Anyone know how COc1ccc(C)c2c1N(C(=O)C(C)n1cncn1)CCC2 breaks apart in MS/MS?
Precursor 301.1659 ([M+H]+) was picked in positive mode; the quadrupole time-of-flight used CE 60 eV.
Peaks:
130.0660 [85] <C9H8N+>,
131.0737 [46] <C9H9N+>,
144.0815 [65] <C10H10N+>,
145.0892 [49] <C10H11N+>,
146.0611 [69] <C9H8NO+>,
146.0969 [30] <C10H12N+>,
158.0973 [47] <C11H12N+>,
160.0763 [29] <C10H10NO+>,
161.0845 [43] <C8H9N4+>,
172.1129 [39] <C12H14N+>,
174.0923 [100] <C11H12NO+>,
186.0923 [64] <C12H12NO+>
Collision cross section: 171.5
